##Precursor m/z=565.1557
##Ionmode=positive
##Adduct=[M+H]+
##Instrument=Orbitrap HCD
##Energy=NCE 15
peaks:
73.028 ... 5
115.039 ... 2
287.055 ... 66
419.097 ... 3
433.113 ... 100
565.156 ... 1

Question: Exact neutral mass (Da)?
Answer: 564.1479
Question: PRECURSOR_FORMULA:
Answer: C26H29O14+
Question: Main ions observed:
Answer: 433.113 C21H21O10+; 419.097 C20H19O10+; 287.055 C15H11O6+; 73.028 C3H5O2+
Question: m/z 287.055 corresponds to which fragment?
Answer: C15H11O6+
Question: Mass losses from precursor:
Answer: C5H8O4 (an anhydropentose) to 433.113, C6H10O4 (an anhydro-deoxyhexose) to 419.097
Question: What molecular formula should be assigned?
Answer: C26H28O14
Question: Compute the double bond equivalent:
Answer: 13
Question: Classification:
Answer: Phenylpropanoids and polyketides > Flavonoids > Flavonoid glycosides
Question: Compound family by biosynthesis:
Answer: Shikimates and Phenylpropanoids; Flavonoids; Flavonols
Question: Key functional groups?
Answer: phenol; alcohol; glycoside; benzene ring
Question: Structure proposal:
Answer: CC1OC(Oc2cc(O)c3c(=O)c(OC4OCC(O)C(O)C4O)c(-c4ccc(O)cc4)oc3c2)C(O)C(O)C1O
Question: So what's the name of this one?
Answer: Kaenpferol 3-xyloside 7-rhamnoside
Question: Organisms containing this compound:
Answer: Vicia faba, Lotus tenuis and others
